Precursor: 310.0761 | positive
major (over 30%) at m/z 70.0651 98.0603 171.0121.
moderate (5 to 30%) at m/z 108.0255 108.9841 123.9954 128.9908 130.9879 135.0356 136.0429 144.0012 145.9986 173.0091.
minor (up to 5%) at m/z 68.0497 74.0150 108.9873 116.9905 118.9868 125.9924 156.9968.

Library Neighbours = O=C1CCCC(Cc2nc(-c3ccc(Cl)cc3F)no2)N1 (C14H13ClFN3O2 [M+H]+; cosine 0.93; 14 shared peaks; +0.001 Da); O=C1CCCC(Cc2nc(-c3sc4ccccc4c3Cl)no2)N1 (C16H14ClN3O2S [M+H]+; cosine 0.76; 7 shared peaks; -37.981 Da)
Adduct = [M+H]+
Formula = C14H13ClFN3O2
Fragments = 171.0121 C7H5ClFN2+, 98.0603 C5H8NO+, 70.0651 C4H8N+
Smiles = c1(-c2noc(CC3CCCC(=O)N3)n2)cccc(Cl)c1F
Instrument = Bruker timsTOF Pro 2
Collision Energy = 60 eV
Ccs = 168.4
